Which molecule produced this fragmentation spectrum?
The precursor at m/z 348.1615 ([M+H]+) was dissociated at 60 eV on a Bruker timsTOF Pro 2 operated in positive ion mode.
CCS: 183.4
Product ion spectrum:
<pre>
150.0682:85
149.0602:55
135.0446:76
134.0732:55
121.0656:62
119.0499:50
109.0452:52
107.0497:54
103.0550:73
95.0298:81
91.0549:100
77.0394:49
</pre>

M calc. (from [M+H]+): 348.1615 - 1.0073 = 347.1542 Da
Of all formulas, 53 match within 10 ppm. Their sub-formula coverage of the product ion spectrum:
C16H23F2NO5 -0.6 ppm, 100%
C19H22FNO4 +2.7 ppm, 100%
C17H19F2N5O -4.4 ppm, 100%
Tie-break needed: C19H22FNO4 = C16H23F2NO5 on fragment coverage. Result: C19H22FNO4 (+2.7 ppm, RDBE 9).
Major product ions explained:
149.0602 C9H9O2+, loss of C10H14FNO2
135.0446 C8H7O2+, loss of C11H16FNO2
134.0732 C9H10O+, loss of C10H13FNO3
109.0452 C7H6F+, loss of C12H17NO4; fluorobenzyl
95.0298 C6H4F+, loss of C13H19NO4
The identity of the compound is COc1ccc(CCNC(=O)C(C)Oc2ccc(F)cc2)cc1OC, formula C19H22FNO4.
